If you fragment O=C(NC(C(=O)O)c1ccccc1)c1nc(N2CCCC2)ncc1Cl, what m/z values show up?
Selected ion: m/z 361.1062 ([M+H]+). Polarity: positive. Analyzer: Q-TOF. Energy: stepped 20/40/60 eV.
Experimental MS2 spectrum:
(182.0486, 100) [C8H9ClN3+]
(361.1069, 83) [C17H18ClN4O3+]
(140.0015, 44) [C5H3ClN3+]
(315.1013, 27) [C16H16ClN4O+]
(227.0698, 22) [C9H12ClN4O+]
(79.0551, 17) [C6H7+]
(107.0500, 12) [C7H7O+]
(135.0447, 10) [C8H7O2+]
CCS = 187.5
